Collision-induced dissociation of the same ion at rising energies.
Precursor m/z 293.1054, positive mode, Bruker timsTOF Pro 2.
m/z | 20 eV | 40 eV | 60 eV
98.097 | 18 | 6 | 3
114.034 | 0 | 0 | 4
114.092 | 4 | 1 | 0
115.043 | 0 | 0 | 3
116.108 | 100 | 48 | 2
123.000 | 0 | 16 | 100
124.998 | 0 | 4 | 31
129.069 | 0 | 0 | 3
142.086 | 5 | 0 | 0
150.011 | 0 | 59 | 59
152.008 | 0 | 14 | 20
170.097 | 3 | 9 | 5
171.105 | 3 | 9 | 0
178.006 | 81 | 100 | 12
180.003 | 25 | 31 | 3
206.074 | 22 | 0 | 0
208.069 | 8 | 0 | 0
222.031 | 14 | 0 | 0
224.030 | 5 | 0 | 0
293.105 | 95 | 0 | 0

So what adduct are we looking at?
[M+H]+
Determine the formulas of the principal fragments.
222.031 C11H9ClNO2+, 178.006 C9H5ClNO+, 150.011 C8H5ClN+, 116.108 C6H14NO+, 98.097 C6H12N+
Suggest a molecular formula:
C15H17ClN2O2
Name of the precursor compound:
3-chloro-2-(2,2-dimethylmorpholine-4-carbonyl)-1H-indole
Identify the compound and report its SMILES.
CC1(C)CN(C(=O)c2[nH]c3ccccc3c2Cl)CCO1
